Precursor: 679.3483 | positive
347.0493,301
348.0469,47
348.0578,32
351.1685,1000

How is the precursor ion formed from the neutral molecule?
[2M+Na]+
Suggest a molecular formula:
C19H24N2O3
Top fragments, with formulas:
351.1685 C19H24N2NaO3+
Equivalents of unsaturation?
9
Instrument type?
Bruker timsTOF Pro 2
Collision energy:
20 eV
CCS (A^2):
248.5
